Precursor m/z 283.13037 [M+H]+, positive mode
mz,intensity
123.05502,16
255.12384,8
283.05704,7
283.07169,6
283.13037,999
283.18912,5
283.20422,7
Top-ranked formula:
C14H14N6O
Report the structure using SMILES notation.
CCn1cc(C(=O)Nc2ccc(-n3ccnn3)cc2)cn1
Instrument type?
Orbitrap ID-X
Energy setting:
15% (normalized)
